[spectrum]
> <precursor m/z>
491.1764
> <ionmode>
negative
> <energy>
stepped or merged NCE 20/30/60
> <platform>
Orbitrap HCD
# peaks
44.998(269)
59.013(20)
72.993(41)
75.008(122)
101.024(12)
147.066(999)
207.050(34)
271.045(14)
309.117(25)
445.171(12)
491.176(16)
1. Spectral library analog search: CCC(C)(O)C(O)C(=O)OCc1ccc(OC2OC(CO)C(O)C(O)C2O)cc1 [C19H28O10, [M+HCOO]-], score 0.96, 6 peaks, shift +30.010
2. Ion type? [M+HCOO]-
3. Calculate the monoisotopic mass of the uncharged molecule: 446.1788
4. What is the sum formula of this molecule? C20H30O11
5. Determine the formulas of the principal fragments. 147.066 C6H11O4-, 75.008 C2H3O3-, 44.998 CHO2-
6. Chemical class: Benzene and substituted derivatives
7. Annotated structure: CCC(C)(O)C(O)C(=O)OCc1ccc(OC2OC(CO)C(O)C(O)C2O)c(OC)c1
